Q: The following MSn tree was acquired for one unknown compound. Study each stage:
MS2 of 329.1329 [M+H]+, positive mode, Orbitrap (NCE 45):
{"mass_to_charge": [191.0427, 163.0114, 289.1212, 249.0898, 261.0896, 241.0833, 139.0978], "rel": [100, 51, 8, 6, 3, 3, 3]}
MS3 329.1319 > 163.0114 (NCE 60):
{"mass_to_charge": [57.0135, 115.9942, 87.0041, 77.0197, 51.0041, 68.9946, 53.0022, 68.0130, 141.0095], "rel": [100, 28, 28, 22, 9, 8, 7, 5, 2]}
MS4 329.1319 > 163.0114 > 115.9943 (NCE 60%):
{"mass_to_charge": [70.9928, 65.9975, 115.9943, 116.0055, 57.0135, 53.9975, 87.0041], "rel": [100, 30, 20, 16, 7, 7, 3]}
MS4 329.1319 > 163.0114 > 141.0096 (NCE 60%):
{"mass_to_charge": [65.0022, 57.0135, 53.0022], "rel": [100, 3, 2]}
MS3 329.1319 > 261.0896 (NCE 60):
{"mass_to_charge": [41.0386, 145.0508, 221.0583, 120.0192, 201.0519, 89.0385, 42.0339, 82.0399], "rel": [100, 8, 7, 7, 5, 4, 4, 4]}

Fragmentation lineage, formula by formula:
C13H16F3N6O+ -(C8H14N4)-> C5H2F3N2O+ -(CH2FN)-> C4F2NO+
C13H16F3N6O+ -(C2H6F2)-> C11H10FN6O+
1. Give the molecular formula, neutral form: C13H15F3N6O
2. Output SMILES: CCn1cc(C(=O)Nc2nnc(C)n2C2CC2)c(C(F)(F)F)n1
